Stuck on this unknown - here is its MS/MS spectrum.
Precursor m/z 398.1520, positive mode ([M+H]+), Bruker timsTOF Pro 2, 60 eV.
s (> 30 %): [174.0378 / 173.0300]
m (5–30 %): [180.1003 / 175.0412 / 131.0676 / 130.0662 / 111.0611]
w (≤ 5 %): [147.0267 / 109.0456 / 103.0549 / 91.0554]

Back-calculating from [M+H]+, 398.1520 - 1.0073 yields a neutral mass of 397.1447 Da.
How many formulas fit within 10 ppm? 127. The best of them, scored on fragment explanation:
C18H21F2N3O5 -0.5 ppm, 100%
C19H25F2N3S2 -2.7 ppm, 100%
C19H22F3N3OS +2.9 ppm, 100%
Both C19H22F3N3OS and C18H21F2N3O5 account for the product ions equally. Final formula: C19H22F3N3OS (+2.9 ppm, RDBE 9).
Annotated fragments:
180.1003 C8H13F3N+, loss of C11H10N2OS
131.0676 C7H9F2+, loss of C12H14FN3OS
This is N-[phenyl(1,3-thiazol-2-yl)methyl]-2-{[2-(trifluoromethyl)cyclohexyl]amino}acetamide (C19H22F3N3OS): c1(C(NC(=O)CNC2CCCCC2C(F)(F)F)c2ccccc2)nccs1
